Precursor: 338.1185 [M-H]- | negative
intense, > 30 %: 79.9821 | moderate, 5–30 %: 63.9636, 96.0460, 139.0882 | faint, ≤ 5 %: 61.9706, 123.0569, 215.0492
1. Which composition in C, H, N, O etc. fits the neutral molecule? C15H21N3O4S
2. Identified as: N-[1-(3,5-dimethyl-1,2-oxazol-4-yl)ethyl]-2-(furan-2-yl)pyrrolidine-1-sulfonamide
3. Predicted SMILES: Cc1noc(C)c1C(C)NS(=O)(=O)N1CCCC1c1ccco1
4. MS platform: Bruker timsTOF Pro 2
5. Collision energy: 40 eV
6. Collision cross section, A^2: 174.5
